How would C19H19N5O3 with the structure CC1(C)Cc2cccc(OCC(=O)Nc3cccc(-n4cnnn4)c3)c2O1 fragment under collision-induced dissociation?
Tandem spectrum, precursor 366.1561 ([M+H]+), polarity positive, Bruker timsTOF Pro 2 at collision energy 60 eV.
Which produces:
#,m/z,abundance,label
1,77.0396,40,C6H5+
2,91.0547,41,C7H7+
3,119.0608,33,
4,131.0592,70,
5,133.0635,100,
6,135.0448,57,C8H7O2+
7,146.0720,54,
8,174.0668,44,
Collision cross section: 198.9
